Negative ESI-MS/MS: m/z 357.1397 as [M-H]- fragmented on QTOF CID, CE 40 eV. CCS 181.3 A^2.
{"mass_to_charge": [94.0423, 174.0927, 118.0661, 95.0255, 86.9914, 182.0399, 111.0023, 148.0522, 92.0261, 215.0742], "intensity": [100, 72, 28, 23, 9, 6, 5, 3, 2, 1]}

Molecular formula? C18H22N4O2S
Inferred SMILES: c1cc(C(C)NC(=O)C(C)Sc2ncccn2)ccc1NC(=O)CC
